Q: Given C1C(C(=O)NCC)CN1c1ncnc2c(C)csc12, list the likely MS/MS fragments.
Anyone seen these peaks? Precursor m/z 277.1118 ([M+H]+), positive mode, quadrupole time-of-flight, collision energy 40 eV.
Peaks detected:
124.0220 3
149.0171 5
151.0329 9
166.0437 8
178.0439 100
204.0594 3
206.0748 2
CCS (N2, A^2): 165.1
